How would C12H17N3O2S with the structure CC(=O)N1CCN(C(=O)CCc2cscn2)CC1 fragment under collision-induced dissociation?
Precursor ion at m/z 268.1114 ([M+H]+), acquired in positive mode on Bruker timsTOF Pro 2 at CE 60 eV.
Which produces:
m/z (Th)|Relative|ion
112.0222|100|C5H6NS+
85.0115|50|
98.0067|37|C4H4NS+
70.9961|6|
140.0172|6|C6H6NOS+
84.0034|3|
87.0924|2|C4H11N2+
CCS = 159.1
